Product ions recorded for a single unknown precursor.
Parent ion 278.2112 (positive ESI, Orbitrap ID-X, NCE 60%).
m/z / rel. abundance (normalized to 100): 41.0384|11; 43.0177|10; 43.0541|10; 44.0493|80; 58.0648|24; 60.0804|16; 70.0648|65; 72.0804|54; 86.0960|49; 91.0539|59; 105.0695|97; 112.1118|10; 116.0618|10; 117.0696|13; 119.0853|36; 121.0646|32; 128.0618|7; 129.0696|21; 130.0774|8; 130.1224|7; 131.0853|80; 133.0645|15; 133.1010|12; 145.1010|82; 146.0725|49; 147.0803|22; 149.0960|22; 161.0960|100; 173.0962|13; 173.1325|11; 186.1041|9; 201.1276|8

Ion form [M+H]+; neutral M computed as 278.2112 - 1.0073 = 277.2039.
Accurate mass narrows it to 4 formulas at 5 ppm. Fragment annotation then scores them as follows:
C17H27NO2 -0.9 ppm, 94%
C12H28ClN5 +2.2 ppm, 53%
C10H27N7S -3.4 ppm, 31%
C10H24FN7O +4.6 ppm, 59%
In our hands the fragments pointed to C17H27NO2: -0.9 ppm, RDBE 5.
MS2 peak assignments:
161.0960 C11H13O+, loss of C6H15NO
145.1010 C11H13+, loss of C6H15NO2
131.0853 C10H11+, loss of C7H17NO2
105.0695 C8H9+, loss of C9H19NO2
91.0539 C7H7+, loss of C10H21NO2; benzyl/tropylium
86.0960 C5H12N+, loss of C12H16O2
72.0804 C4H10N+, loss of C13H18O2
70.0648 C4H8N+, loss of C13H20O2
44.0493 C2H6N+, loss of C15H22O2
Result: Zenidolol | C17H27NO2 | Cc1ccc(OCC(O)C(C)NC(C)C)c2c1CCC2
Based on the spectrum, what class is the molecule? Indanes
